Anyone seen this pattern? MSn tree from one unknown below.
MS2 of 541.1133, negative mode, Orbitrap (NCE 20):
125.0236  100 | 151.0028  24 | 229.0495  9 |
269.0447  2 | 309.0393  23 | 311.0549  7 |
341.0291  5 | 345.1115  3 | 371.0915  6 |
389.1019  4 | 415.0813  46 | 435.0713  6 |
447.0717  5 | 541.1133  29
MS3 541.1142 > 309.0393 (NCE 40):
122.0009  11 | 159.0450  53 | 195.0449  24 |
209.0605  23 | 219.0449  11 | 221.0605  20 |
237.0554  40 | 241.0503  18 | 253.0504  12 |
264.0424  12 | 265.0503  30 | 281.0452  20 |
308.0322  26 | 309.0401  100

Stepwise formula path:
C30H21O10- -(C13H12O4)-> C17H9O6-
- Which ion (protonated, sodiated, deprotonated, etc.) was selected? [M-H]-
- Formula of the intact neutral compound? C30H22O10
- How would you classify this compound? Biflavonoids and polyflavonoids
- Biosynthetic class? Shikimates and Phenylpropanoids > Flavonoids
- What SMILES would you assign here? O=C1c2c(O)cc(O)cc2OC(c2ccc(O)cc2)C1C1C(=O)c2c(O)cc(O)cc2OC1c1ccc(O)cc1
- In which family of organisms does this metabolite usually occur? Thymelaeaceae
